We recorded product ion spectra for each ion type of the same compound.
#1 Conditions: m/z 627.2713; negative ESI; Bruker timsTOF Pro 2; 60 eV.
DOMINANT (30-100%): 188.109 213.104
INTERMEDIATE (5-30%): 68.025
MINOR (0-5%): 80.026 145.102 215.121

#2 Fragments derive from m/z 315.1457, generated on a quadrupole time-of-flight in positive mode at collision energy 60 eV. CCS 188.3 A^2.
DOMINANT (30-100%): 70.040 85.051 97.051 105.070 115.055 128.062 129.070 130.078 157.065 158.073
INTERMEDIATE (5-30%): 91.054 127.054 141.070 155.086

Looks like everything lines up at 314.1393 from 627.2713 as [2M-H]-; 314.1384 from 315.1457 as [M+H]+ neutral.
formula	C16H18N4O3
fragments	from the [2M-H]- precursor, 188.109 C12H14NO-, 145.102 C11H13-, 68.025 C2H2N3-
smiles	Cc1ccc(C2CC2C(=O)Nc2ncn(CC(=O)O)n2)cc1C
name	rac-2-{3-[(1R,2R)-2-(3,4-dimethylphenyl)cyclopropaneamido]-1H-1,2,4-triazol-1-yl}acetic acid
